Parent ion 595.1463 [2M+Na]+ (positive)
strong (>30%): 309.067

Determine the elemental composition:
C15H14N2O2S
Precursor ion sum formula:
C30H28N4NaO4S2+
Instrument:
Bruker timsTOF Pro 2
Which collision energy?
20/40/60 eV combined
Collision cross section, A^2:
259.3
